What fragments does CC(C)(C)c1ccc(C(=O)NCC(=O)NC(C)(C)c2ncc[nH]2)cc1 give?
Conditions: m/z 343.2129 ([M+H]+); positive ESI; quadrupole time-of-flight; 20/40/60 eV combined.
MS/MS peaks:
m/z  rel_int (%)
69.0455  2
91.0552  3
105.0704  3
109.0766  100
118.0784  4
126.1030  6
133.1018  2
146.0732  6
161.0969  74
218.1182  19
235.1447  5
343.2132  82
Collision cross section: 192.5
